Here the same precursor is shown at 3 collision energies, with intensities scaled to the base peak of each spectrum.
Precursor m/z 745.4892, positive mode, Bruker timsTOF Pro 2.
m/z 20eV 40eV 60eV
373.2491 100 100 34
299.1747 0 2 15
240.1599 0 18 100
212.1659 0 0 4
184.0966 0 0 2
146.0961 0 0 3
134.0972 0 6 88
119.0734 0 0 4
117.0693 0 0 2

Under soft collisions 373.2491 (C22H33N2O3+) leads; under hard collisions 240.1599 (C13H22NO3+) leads.
{"adduct": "[2M+H]+", "fragments": "373.2491 C22H33N2O3+; 299.1747 C18H23N2O2+; 240.1599 C13H22NO3+; 134.0972 C9H12N+", "formula": "C22H32N2O3", "smiles": "CCc1ccccc1N1CC(C(=O)N2CCC(OCC(C)C)CC2)CC1=O"}
